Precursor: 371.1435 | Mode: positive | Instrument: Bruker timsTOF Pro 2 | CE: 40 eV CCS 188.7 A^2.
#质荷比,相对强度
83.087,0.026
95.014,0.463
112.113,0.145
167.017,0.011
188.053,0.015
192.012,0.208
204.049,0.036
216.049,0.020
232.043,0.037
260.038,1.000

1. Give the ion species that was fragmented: [M+H]+
2. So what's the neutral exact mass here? 370.1351
3. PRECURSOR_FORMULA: C20H23N2O3S+
4. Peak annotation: 260.038 C13H10NO3S+; 232.043 C12H10NO2S+; 204.049 C11H10NOS+; 192.012 C9H6NO2S+; 112.113 C7H14N+; 95.014 C5H3O2+
5. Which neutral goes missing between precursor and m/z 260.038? C7H13N
6. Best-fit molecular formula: C20H22N2O3S
7. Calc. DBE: 11
8. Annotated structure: C1C(C)C=C(C)CN1C(=O)c1c(NC(=O)c2ccco2)sc2c1CCC2
